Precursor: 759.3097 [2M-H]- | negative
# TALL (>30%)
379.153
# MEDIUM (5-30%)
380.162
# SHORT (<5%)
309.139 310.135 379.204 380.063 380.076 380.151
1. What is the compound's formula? C19H20N6O3
2. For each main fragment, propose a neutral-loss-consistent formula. 379.153 C19H19N6O3-
3. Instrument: Bruker timsTOF Pro 2
4. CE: 60 eV
5. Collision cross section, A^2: 287.7
